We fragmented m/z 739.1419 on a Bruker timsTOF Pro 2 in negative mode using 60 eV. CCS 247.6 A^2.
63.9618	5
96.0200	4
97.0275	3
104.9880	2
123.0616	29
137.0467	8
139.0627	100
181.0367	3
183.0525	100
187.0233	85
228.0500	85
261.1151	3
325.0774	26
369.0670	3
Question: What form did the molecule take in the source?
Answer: [2M-H]-
Question: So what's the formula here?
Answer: C14H15FN4O5S
Question: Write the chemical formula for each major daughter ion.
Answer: 228.0500 C10H11FNO2S-, 183.0525 C6H7N4O3-, 139.0627 C5H7N4O-, 137.0467 C5H5N4O-, 123.0616 C8H8F-, 96.0200 C3H2N3O-, 63.9618 O2S-
Question: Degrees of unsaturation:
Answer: 9
Question: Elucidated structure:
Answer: Cc1ccc(CS(=O)(=O)N2Cc3n[nH]c(=O)n3CC2C(=O)O)cc1F
